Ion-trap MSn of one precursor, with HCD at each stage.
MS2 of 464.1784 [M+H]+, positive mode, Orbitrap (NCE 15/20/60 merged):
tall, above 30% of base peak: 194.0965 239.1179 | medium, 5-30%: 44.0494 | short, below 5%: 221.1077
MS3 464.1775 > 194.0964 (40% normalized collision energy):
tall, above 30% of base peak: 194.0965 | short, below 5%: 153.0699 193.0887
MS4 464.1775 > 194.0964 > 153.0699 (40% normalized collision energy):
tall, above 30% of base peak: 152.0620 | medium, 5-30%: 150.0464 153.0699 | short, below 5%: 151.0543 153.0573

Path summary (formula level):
C26H24F2N3O3+ -(C12H12F2N2O3)-> C14H12N+ -(C2H3N)-> C12H9+
1. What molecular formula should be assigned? C26H23F2N3O3
2. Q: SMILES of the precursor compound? CC(NC(=O)Cc1cc(F)cc(F)c1)C(=O)NC1C(=O)N(C)c2ccccc2-c2ccccc21
